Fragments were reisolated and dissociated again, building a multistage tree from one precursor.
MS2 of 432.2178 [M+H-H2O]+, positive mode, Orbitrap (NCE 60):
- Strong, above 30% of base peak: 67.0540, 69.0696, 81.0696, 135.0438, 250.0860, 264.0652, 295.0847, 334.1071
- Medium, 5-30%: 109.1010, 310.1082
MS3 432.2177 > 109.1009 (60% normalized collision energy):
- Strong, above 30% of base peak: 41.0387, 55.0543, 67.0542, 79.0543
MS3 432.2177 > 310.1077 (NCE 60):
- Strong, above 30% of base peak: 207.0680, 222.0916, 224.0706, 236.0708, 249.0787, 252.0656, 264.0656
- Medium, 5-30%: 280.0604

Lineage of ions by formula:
C27H30NO4+ -(C19H17NO4)-> C8H13+
C27H30NO4+ -(C9H14)-> C18H16NO4+
- MolecularFormula: C27H31NO5
- Give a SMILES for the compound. COc1ccc(C2(O)c3c(ccc4c3OC(C)(CCC=C(C)C)C=C4)NC(=O)C2OC)cc1
